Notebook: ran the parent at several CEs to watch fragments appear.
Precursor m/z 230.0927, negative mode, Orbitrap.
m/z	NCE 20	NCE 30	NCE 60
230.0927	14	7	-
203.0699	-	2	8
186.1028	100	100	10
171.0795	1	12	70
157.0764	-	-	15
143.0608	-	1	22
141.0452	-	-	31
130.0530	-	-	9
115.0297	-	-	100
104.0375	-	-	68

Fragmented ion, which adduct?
[M-H]-
Product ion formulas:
186.1028 C11H12N3-; 171.0795 C10H9N3-; 157.0764 C10H9N2-; 143.0608 C9H7N2-; 141.0452 C9H5N2-
Provide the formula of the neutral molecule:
C12H13N3O2
Putative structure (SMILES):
Cc1nn(C)c2nc(C3CC3)cc(C(=O)O)c12
